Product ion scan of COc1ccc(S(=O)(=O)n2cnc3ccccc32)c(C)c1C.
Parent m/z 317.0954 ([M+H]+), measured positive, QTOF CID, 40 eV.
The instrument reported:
Big peaks (30-100%): m/z 91.0547 [C7H7+]	105.0704 [C8H9+]
Mid-size peaks (5-30%): m/z 77.0390 [C6H5+]	79.0547	103.0548 [C8H7+]	107.0861 [C8H11+]	115.0546 [C9H7+]	117.0705 [C9H9+]	120.0575 [C8H8O+]	135.0811 [C9H11O+]	151.0760
Small peaks (0-5%): m/z 105.0340
